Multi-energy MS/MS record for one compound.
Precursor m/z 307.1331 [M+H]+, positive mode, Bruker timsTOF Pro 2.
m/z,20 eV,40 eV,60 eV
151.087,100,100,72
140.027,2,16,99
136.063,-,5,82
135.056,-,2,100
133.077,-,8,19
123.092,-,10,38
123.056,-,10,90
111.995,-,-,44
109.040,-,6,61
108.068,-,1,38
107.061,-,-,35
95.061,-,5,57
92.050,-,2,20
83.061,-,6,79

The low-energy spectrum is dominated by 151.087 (C8H11N2O+), the high-energy spectrum by 135.056 (C7H7N2O+).
Question: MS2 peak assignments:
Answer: 151.087 C8H11N2O+; 140.027 C7H7ClN+; 135.056 C7H7N2O+; 133.077 C8H9N2+; 123.092 C7H11N2+; 111.995 C5H3ClN+; 109.040 C5H5N2O+; 108.068 C6H8N2+
Question: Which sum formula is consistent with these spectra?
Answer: C15H19ClN4O
Question: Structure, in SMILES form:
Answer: Cc1n[nH]c(C(C)C)c1C(=O)NC(C)c1ccc(Cl)cn1
Question: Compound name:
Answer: N-[(1S)-1-(5-chloropyridin-2-yl)ethyl]-3-methyl-5-(propan-2-yl)-1H-pyrazole-4-carboxamide
